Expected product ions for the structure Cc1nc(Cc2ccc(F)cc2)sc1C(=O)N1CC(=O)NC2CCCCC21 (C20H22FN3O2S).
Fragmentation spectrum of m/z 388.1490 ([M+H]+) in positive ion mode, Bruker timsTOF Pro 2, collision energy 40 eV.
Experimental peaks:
- Intense: 234.0389
- Moderate: 81.0698,98.0967,112.0218,153.1027,206.0437,236.0375,388.1493
